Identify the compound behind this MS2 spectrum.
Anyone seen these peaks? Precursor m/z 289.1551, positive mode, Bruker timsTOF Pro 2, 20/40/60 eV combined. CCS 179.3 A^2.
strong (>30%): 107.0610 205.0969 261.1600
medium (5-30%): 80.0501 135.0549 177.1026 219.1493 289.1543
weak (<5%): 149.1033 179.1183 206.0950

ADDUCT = [M+H-H2O]+
FORMULA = C16H22N2O4
SMILES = c1cc(NC(=O)CC(C)(C)C(=O)O)ccc1NC(=O)C(C)C
